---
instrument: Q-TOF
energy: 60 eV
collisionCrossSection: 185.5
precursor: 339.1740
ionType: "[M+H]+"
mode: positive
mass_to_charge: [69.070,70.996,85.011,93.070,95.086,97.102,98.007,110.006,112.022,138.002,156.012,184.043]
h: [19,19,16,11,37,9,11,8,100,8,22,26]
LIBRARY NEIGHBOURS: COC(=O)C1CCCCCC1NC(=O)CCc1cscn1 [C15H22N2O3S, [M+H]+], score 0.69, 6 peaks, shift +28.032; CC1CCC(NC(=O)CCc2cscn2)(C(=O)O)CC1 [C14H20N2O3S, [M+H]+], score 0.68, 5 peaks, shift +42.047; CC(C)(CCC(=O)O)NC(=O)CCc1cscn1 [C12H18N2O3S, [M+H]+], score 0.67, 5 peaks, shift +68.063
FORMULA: C17H26N2O3S
FRAGMENTS: 184.043 C8H10NO2S+, 112.022 C5H6NS+, 95.086 C7H11+
RDBE: 6
SMILES: CCOC(=O)Cc1csc(CNC(=O)CC2CCCCC2C)n1
